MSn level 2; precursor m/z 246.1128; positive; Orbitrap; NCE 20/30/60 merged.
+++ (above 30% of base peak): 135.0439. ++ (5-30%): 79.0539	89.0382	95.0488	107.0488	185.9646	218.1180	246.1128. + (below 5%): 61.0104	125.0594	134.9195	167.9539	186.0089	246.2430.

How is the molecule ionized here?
[M+H-H2O]+
Suggest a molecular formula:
C14H17NO4
Report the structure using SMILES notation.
O=C(NCC1(C(=O)O)CCC1)c1ccc(CO)cc1
